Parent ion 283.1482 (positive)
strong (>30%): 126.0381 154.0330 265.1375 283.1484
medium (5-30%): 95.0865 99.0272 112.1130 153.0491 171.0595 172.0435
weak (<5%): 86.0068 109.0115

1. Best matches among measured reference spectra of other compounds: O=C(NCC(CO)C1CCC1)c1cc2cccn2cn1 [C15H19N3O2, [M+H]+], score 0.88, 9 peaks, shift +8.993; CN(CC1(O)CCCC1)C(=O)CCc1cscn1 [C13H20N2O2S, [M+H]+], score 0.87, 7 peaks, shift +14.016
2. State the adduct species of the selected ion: [M+H]+
3. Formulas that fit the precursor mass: C7H22N8S2 (+0.1 ppm), C14H22N2O2S (+2.6 ppm), C19H19FO (-3.8 ppm), C11H20F2N2O4 (+6.4 ppm), C16H23ClO2 (+8.0 ppm); 21 CHNOPSFCl formulas within 10 ppm
4. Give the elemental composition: C14H22N2O2S
5. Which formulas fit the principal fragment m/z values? 265.1375 C14H21N2OS+; 171.0595 C7H11N2OS+; 154.0330 C7H8NOS+; 153.0491 C7H9N2S+; 126.0381 C6H8NS+; 112.1130 C7H14N+; 95.0865 C7H11+; 86.0068 C3H4NS+
6. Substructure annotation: amide; alcohol; thiazole
7. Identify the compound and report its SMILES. CC(C)c1scnc1C(=O)NC(CO)C1CCCC1
8. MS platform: Bruker timsTOF Pro 2
9. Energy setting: 20/40/60 eV combined
10. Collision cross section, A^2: 168.4
